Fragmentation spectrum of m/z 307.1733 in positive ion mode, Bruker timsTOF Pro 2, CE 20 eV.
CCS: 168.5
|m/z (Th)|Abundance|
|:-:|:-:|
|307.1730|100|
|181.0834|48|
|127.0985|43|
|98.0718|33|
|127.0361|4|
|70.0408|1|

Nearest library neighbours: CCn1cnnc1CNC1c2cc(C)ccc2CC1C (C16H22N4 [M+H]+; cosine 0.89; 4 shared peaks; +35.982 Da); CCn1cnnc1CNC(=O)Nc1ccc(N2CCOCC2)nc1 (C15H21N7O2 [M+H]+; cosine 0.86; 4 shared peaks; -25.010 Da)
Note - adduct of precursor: [M+H]+
What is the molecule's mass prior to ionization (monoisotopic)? 306.1656
What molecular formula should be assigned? C16H20F2N4
Annotation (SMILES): CCn1nncc1CNC1(c2ccc(F)cc2F)CCCC1
